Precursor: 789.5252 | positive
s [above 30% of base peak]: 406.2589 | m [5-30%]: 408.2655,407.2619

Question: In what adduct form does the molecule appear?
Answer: [2M+Na]+
Question: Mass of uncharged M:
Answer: 383.2685
Question: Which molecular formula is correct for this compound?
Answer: C22H33N5O
Question: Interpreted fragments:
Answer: 406.2589 C22H33N5NaO+
Question: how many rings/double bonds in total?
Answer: 9
Question: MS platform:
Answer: Bruker timsTOF Pro 2
Question: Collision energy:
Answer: 20 eV
Question: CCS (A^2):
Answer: 287.2
